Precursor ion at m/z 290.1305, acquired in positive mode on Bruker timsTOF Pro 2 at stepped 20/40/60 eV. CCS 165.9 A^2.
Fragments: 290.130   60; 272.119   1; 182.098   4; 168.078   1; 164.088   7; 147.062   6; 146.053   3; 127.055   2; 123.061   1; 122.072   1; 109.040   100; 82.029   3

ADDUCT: [M+H]+
FORMULA: C15H16FN3O2
SMILES: Cc1[nH]ncc1C(=O)N1CC(O)CC1c1cccc(F)c1
NAME: 5-(3-fluorophenyl)-1-(5-methyl-1H-pyrazole-4-carbonyl)pyrrolidin-3-ol
